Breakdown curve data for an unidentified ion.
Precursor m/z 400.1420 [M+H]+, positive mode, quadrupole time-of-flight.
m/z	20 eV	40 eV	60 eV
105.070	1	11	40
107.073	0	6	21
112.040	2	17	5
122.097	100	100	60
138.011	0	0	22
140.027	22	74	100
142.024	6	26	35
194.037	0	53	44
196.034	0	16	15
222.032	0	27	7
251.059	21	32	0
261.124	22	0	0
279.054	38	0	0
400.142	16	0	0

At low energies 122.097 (C8H12N+) dominates the spectrum; 140.027 (C7H7ClN+) does so at high energies.
Q: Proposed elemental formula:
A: C21H22ClN3O3
Q: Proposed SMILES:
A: Cc1cccc(C)c1NC(=O)CNC(=O)C1CC(=O)N(c2ccc(Cl)cc2)C1
